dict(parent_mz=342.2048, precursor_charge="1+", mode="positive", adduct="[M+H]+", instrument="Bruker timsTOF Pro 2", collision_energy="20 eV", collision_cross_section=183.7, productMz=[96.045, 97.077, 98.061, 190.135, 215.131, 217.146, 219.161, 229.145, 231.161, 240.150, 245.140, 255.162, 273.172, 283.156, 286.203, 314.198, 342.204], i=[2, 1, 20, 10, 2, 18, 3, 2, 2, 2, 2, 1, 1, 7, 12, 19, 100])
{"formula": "C17H23N7O", "smiles": "Cc1c(C(=O)N2CC(c3nc(C4CC4)n[nH]3)C(C3CC3)C2)nnn1C"}
